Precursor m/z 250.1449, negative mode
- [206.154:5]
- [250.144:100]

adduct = [M-H]-
candidate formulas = C14H21NO3 (+0.1 ppm), C12H23F2NS (+1.0 ppm), C9H22ClN5O (+3.5 ppm), C8H22N5O2P (+4.2 ppm), C11H22FNO4 (-4.4 ppm); 6 CHNOPSFCl formulas within 5 ppm
formula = C14H21NO3
neutral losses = CO2 (carbon dioxide) to 206.154
rdbe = 5
smiles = O=C(NC1(C(=O)O)CCCC1)C1CC12CCCC2
instrument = Orbitrap ID-X
collision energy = NCE 20%
